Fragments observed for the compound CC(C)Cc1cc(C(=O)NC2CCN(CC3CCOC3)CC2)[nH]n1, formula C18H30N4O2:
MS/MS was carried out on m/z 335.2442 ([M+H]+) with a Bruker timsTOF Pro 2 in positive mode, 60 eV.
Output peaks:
(69.070, 0.02) "C5H9+"
(70.065, 0.31) "C4H8N+"
(80.037, 0.03) "C4H4N2+"
(82.065, 0.03) "C5H8N+"
(83.049, 0.06) "C5H7O+"
(83.073, 0.04) "C5H9N+"
(96.081, 0.10) "C6H10N+"
(98.097, 1.00) "C6H12N+"
(108.032, 0.08) "C5H4N2O+"
(150.103, 0.09) "C8H12N3+"
(151.087, 0.52) "C8H11N2O+"
